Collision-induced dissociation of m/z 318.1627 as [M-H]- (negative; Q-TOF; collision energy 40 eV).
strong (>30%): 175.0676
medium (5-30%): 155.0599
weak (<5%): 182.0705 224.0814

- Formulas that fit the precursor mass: C17H22FN3O2 (+1.2 ppm), C17H25N3OS (-5.8 ppm), C11H24F3N3O4 (-6.0 ppm), C15H21F4N3 (+8.8 ppm); 21 CHNOPSFCl formulas within 10 ppm
- From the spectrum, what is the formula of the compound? C17H22FN3O2
- Parent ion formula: C17H21FN3O2-
- Peak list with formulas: 175.0676 C10H8FN2-; 155.0599 C10H7N2-
- Unsaturation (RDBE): 8
- 2D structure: CCOC(CC)C(=O)NCc1ccc(-n2ccnc2C)c(F)c1
